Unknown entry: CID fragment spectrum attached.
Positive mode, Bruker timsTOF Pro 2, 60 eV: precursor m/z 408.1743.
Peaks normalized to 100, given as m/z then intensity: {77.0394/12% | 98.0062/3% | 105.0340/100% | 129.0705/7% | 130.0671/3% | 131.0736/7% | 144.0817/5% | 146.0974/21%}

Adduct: [M+H]+
Formula: C23H25N3O2S
Smiles: CC1(c2ccccc2)CN(Cc2csc(CNC(=O)c3ccccc3)n2)CCO1
Name: N-({4-[(2-methyl-2-phenylmorpholin-4-yl)methyl]-1,3-thiazol-2-yl}methyl)benzamide
